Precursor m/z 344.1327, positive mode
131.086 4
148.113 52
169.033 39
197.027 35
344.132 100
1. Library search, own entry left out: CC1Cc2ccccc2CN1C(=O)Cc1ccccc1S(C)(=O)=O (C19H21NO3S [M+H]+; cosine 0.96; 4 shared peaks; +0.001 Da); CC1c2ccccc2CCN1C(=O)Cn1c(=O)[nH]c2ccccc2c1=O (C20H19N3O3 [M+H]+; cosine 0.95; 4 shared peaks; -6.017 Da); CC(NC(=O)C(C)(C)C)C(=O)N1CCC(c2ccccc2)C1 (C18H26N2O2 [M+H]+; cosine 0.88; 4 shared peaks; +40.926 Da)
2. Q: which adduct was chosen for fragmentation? [M+H]+
3. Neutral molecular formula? C19H21NO3S
4. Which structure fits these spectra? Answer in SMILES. C1CN(C(=O)Cc2ccccc2S(C)(=O)=O)C(C)c2ccccc21
5. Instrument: Bruker timsTOF Pro 2
6. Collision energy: 20 eV
7. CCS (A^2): 177.9
